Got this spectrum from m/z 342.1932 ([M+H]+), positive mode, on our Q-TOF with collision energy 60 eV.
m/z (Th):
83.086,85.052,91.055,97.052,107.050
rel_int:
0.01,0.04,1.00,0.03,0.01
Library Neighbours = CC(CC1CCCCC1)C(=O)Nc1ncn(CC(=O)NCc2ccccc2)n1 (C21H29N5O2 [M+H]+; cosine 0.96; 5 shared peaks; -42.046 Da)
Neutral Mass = 341.1852
Candidate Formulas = C9H25FN9O2P (+1.9 ppm), C18H23N5O2 (+2.2 ppm), C12H25F2N5O4 (-4.5 ppm), C13H23F4N5O (+6.0 ppm), C17H27NO6 (+6.1 ppm); 32 CHNOPSFCl formulas within 10 ppm
Formula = C18H23N5O2
Smiles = n1(CC(=O)NCc2ccccc2)cnc(NC(=O)CC2CCCC2)n1
